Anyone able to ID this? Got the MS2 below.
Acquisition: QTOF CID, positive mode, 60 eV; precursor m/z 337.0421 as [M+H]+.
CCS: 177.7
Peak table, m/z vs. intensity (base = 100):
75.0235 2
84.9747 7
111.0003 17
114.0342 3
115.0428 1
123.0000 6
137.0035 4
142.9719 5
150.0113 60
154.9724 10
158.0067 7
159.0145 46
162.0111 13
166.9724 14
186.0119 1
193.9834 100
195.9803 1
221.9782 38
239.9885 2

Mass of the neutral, [M+H]+ basis: 337.0421 - 1.0073 = 336.0348 Da
Within 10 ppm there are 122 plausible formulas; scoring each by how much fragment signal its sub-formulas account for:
C11H14FN2O5PS +0.9 ppm, 100%
C10H10F2N4O5S +2.5 ppm, 89%
C15H13ClN2O3S +3.8 ppm, 100%
Parsimony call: C15H13ClN2O3S (+3.8 ppm, RDBE 10) beats C11H14FN2O5PS, which covers the fragments equally but needs more heteroatom kinds.
Working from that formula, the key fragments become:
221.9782 C10H5ClNOS+, loss of C5H9NO2
193.9834 C9H5ClNS+, loss of C6H9NO3
159.0145 C9H5NS+, loss of C6H9ClNO3
158.0067 C9H4NS+, loss of C6H10ClNO3
111.0003 C6H4Cl+, loss of C9H10N2O3S
Conclusion: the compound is O=C(O)C1CCN(C(=O)c2csc(-c3cccc(Cl)c3)n2)C1, formula C15H13ClN2O3S.
